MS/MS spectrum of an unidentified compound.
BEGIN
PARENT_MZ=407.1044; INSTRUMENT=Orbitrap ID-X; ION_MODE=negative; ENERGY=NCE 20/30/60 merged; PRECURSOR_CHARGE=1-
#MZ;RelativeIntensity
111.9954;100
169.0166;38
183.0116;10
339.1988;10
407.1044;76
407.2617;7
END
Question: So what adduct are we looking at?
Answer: [M-H]-
Question: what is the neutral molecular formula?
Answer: C19H22Cl2N4O2
Question: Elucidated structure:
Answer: CC(C)CC(CN(C)C(=O)c1ccncc1Cl)NC(=O)c1ccncc1Cl
